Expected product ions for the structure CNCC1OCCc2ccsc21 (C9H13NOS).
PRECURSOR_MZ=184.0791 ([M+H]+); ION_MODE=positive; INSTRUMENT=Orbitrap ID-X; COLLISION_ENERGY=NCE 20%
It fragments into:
mz & Int. (%) & assignment \\
44.0494 & 8 & C2H6N+ \\
79.0211 & 3 &  \\
85.0105 & 3 & C4H5S+ \\
97.0106 & 3 & C5H5S+ \\
99.0262 & 3 & C5H7S+ \\
111.0262 & 16 & C6H7S+ \\
123.0262 & 15 & C7H7S+ \\
125.0419 & 39 & C7H9S+ \\
127.0212 & 15 & C6H7OS+ \\
132.0807 & 3 &  \\
133.0886 & 4 &  \\
135.0263 & 35 & C8H7S+ \\
137.0420 & 8 & C8H9S+ \\
141.0369 & 3 & C7H9OS+ \\
151.0451 & 4 & C8H9NS+ \\
153.0370 & 26 & C8H9OS+ \\
166.0687 & 18 & C9H12NS+ \\
184.0794 & 100 & C9H14NOS+ \\
